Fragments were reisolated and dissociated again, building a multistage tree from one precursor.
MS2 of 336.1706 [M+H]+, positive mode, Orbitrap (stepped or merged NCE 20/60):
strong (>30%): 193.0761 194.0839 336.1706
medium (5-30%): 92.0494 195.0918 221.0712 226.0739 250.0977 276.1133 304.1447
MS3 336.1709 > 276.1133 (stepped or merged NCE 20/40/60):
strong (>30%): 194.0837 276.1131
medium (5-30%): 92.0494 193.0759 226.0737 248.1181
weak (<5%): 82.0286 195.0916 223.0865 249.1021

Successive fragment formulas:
C20H22N3O2+ -(C3H8O)-> C17H14N3O+
{"formula": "C20H21N3O2", "smiles": "COC1CCCN(C(=O)c2ccc(-n3cnc4ccccc43)cc2)C1"}
